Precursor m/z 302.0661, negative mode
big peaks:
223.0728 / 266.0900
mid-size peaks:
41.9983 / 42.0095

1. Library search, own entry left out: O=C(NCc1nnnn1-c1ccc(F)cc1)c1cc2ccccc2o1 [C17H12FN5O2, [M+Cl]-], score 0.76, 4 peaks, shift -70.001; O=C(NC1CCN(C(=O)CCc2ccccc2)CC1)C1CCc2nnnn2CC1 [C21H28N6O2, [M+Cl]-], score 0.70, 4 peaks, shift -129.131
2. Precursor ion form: [M+Cl]-
3. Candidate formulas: C10H13N5O4 (-0.2 ppm), C8H15F2N5OS (+0.6 ppm), C10H19ClFN3S (-2.0 ppm); 9 CHNOPSFCl formulas within 5 ppm
4. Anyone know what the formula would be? C10H13N5O4
5. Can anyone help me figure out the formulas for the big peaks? 266.0900 C10H12N5O4-; 223.0728 C10H11N2O4-; 42.0095 N3-; 41.9983 CNO-
6. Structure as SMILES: Cc1cn(C2CC(N=[N+]=[N-])C(CO)O2)c(=O)[nH]c1=O
7. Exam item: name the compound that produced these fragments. zidovudine [azt]
8. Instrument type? Orbitrap ID-X
9. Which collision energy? 20% (normalized)
